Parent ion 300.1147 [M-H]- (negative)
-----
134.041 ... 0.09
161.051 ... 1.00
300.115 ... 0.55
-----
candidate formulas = C13H20ClF4N (-0.2 ppm), C16H16FN3O2 (-2.3 ppm), C12H25Cl2NO3 (+2.7 ppm), C8H18ClF2N7O (-3.2 ppm); 18 CHNOPSFCl formulas within 5 ppm
formula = C16H16FN3O2
fragments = 161.051 C9H6FN2-
smiles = CC(C(=O)Nc1cnc2c(F)cccc2c1)C1CCC(=O)N1
instrument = Orbitrap ID-X
collision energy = merged NCE 20/30/60
